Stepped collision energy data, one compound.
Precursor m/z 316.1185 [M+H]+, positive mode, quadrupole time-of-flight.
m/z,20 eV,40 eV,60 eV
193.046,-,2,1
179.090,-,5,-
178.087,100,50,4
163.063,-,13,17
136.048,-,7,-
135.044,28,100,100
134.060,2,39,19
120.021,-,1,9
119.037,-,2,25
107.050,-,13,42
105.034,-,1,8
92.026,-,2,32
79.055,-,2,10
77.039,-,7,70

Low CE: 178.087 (C10H12NO2+) most intense. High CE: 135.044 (C8H7O2+) most intense.
What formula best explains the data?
C17H17NO5
Q: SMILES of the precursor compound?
COc1ccccc1C(=O)NCCOc1ccc2c(c1)OCO2
